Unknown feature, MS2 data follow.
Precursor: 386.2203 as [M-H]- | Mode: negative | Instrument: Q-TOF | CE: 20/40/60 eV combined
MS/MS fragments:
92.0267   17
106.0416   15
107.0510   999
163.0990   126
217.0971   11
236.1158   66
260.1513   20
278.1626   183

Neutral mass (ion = [M-H]-): 386.2203 + 1.0073 = 387.2276 Da.
Elemental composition C20H29N5O3 (+1.4 ppm, RDBE 9), picked from 44 formulas within 10 ppm.
Explaining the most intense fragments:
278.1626 C13H20N5O2-, loss of C7H8O
236.1158 C10H14N5O2-, loss of C10H14O
107.0510 C7H7O-, loss of C13H21N5O2
Substructure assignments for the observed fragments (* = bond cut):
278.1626 *CC(O)CN(C(=O)NCc1nnc2n1CCC2)C(C)C
236.1158 *CC(O)CN(*)C(=O)NCc1nnc2n1CCC2
107.0510 *Oc1cccc(C)c1
Record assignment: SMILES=Cc1cccc(OCC(O)CN(C(=O)NCc2nnc3n2CCC3)C(C)C)c1; formula=C20H29N5O3
